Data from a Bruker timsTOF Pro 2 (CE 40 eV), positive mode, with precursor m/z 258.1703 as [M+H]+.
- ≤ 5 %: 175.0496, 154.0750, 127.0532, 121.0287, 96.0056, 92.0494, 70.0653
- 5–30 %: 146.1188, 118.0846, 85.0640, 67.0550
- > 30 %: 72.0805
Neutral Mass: 257.1627
Precursor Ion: C13H24NO4+
Fragments: 146.1188 C7H16NO2+; 118.0846 C5H12NO2+; 85.0640 C5H9O+; 72.0805 C4H10N+; 67.0550 C5H7+
Formula: C13H23NO4
Rdbe: 3
Groups: ester; amide
Smiles: CCOC(=O)C(C)(C)N(C)C(=O)C1CCOCC1
